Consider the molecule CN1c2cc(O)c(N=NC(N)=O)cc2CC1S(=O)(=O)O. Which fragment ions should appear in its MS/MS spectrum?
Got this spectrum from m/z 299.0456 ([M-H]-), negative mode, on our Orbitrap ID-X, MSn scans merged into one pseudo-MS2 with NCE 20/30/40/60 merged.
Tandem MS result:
79.957 (25), 80.965 (100), 131.037 (31), 146.061 (22), 174.067 (7), 256.039 (45), 282.018 (11), 299.044 (29)
